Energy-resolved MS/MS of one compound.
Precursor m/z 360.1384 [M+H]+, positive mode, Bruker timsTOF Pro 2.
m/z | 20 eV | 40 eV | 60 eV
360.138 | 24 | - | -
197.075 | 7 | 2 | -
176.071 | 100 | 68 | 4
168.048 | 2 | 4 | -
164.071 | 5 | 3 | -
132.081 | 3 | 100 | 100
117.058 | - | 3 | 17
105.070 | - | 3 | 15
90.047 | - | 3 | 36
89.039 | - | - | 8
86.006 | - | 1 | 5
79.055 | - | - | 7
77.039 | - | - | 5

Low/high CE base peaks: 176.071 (C10H10NO2+) / 132.081 (C9H10N+).
Q: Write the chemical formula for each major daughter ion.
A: 176.071 C10H10NO2+, 132.081 C9H10N+, 117.058 C8H7N+, 90.047 C7H6+
Q: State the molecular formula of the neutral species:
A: C18H21N3O3S
Q: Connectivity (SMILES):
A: CC(C)(C)c1ncc(C(=O)NCc2ccc(N3CCOC3=O)cc2)s1
Q: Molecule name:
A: 2-tert-butyl-N-{[4-(2-oxo-1,3-oxazolidin-3-yl)phenyl]methyl}-1,3-thiazole-5-carboxamide
